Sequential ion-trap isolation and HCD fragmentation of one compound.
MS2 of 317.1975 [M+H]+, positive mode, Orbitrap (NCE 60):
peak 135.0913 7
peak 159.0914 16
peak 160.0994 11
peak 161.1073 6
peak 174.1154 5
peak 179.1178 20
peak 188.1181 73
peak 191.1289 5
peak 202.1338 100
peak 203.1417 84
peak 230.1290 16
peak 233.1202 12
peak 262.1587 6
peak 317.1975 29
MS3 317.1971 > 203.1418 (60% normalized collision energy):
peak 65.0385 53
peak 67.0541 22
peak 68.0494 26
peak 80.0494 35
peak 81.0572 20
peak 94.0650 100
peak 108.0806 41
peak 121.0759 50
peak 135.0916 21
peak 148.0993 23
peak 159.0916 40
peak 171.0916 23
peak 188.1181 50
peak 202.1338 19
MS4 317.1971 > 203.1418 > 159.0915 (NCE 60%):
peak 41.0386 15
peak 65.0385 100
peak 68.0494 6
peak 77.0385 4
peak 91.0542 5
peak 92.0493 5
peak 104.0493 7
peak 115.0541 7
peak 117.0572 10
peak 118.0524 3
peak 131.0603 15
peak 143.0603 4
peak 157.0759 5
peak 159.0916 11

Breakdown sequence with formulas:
C17H25N4O2+ -(C5H8NO2)-> C12H17N3+ -(C2H6N)-> C10H11N2+
1. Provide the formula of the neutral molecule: C17H24N4O2
2. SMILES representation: C1CC1c1nc2c(c(N(C)CC(=O)N3CCOCC3)n1)CCC2
